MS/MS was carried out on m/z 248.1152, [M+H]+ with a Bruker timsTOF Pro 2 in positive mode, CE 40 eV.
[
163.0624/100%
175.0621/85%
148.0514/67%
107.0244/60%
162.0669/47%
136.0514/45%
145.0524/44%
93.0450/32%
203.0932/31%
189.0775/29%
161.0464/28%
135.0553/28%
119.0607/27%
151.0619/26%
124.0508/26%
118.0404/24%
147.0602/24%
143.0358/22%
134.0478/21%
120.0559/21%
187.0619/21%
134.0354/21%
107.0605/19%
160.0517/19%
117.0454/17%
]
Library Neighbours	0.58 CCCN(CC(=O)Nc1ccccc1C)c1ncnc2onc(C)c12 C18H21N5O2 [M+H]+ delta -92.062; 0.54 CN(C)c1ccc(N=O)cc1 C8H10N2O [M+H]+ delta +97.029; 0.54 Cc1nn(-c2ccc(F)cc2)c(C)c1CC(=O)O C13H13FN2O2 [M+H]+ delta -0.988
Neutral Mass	247.1069
Candidate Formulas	C11H13N5O2 (+4.0 ppm), C6H13F4N5O (+9.3 ppm), C10H17NO6 (+9.5 ppm); 11 CHNOPSFCl formulas within 10 ppm
Formula	C11H13N5O2
Smiles	Cc1noc2ncnc(N(CC(N)=O)C3CC3)c12
